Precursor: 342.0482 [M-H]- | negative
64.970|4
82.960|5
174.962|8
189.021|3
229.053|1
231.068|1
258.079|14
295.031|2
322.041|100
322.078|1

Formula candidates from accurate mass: C14H15ClFN3O2S (-0.8 ppm), C11H19Cl2F4NS (+1.0 ppm), C7H14F5N5OS2 (-1.5 ppm); 55 CHNOPSFCl formulas within 5 ppm. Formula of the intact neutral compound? C14H15ClFN3O2S. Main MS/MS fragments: 322.041 C14H13ClN3O2S-. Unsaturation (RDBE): 8. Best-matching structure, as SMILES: O=S(=O)(c1cc(Cl)ccc1F)N1CCCC(c2ncc[nH]2)C1. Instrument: Orbitrap ID-X. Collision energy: NCE 20%.
